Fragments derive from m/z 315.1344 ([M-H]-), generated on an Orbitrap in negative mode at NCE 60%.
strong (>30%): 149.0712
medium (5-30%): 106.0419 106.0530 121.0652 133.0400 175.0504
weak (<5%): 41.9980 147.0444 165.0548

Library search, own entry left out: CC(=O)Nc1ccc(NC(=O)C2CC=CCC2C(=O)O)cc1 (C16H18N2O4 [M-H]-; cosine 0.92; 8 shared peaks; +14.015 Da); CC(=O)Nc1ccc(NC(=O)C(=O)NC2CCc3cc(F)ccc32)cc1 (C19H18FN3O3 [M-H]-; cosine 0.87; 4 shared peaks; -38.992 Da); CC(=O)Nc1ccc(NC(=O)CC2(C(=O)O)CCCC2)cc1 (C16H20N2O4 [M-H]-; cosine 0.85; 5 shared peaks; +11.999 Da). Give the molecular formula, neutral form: C17H20N2O4. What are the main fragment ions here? 175.0504 C9H7N2O2-, 149.0712 C8H9N2O-, 133.0400 C7H5N2O-, 121.0652 C8H9O-, 106.0530 C6H6N2-, 106.0419 C7H6O-, 41.9980 CNO-. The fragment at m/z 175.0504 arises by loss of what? C8H12O2. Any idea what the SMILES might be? CC(=O)Nc1ccc(NC(=O)C2CC(C)=CCC2C(=O)O)cc1.
